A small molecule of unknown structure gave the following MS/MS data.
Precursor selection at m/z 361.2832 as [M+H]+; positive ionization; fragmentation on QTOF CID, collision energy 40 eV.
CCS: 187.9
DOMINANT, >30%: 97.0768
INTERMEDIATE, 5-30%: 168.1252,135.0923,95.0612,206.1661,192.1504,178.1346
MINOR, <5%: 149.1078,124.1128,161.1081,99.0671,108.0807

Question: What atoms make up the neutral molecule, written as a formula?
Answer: C18H32N8
Question: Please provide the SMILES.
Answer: CCCn1nnnc1CN(C)CC1CCCN(CC)C1c1cnn(C)c1
